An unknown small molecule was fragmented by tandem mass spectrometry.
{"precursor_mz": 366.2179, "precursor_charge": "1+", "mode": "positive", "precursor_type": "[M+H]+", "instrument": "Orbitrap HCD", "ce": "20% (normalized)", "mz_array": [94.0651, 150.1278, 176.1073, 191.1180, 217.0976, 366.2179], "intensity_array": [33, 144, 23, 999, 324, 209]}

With [M+H]+ as the ion type, we get M = 366.2179 - 1.0073 = 365.2106.
17 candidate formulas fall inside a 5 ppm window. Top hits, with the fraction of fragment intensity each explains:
C22H27N3O2 +0.8 ppm, 100%
C15H27N9S -1.1 ppm, 33%
C19H28FN3O3 -2.3 ppm, 100%
Coverage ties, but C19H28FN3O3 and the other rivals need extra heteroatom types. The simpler C22H27N3O2 is right (+0.8 ppm; RDBE 11).
The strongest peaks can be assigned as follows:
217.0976 C12H13N2O2+, loss of C10H15N
191.1180 C11H15N2O+, loss of C11H13NO
150.1278 C10H16N+, loss of C12H12N2O2
94.0651 C6H8N+, loss of C16H20N2O2
Substructures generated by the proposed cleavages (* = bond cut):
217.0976 *C(=O)NCC1CC(=O)N(c2ccccc2)C1
191.1180 *NC(=O)Nc1ccc(C(C)(C)C)cc1
150.1278 *Nc1ccc(C(C)(C)C)cc1
Formula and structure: C22H27N3O2; CC(C)(C)c1ccc(NC(=O)NCC2CC(=O)N(c3ccccc3)C2)cc1
